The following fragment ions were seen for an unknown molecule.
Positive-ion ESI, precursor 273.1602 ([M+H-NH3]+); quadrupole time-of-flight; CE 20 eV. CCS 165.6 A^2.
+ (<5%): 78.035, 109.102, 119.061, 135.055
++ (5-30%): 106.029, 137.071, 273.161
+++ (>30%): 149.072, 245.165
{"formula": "C16H23N3O2", "smiles": "NC(=O)CN(CCC1CCCCC1)C(=O)c1ccccn1"}
